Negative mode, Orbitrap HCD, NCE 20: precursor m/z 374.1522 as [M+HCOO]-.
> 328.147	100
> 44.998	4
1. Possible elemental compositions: C18H20FN3O2 (+0.1 ppm), C11H17F2N9O (+4.8 ppm), C16H25FNO3P (-4.9 ppm); 21 CHNOPSFCl formulas within 5 ppm
2. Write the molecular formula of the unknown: C18H20FN3O2
3. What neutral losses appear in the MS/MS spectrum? CH2O2 (formic acid from the adduct) to 328.147
4. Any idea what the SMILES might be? c1cccc(F)c1N1CCC(NC(=O)c2cc(CC)[nH]c(=O)c2)C1
